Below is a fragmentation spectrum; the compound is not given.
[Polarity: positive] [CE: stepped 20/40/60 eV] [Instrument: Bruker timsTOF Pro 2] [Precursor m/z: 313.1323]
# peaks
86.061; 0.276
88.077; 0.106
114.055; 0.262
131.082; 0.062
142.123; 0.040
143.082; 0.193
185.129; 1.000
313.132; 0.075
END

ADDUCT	[M+H]+
FRAGMENTS	185.129 C9H17N2O2+, 143.082 C6H11N2O2+, 131.082 C5H11N2O2+, 114.055 C5H8NO2+, 88.077 C4H10NO+, 86.061 C4H8NO+
FORMULA	C15H21ClN2O3
GROUPS	urea; benzene ring; aryl chloride
SMILES	CCC(CNC(=O)N1CCCCO1)Oc1ccccc1Cl
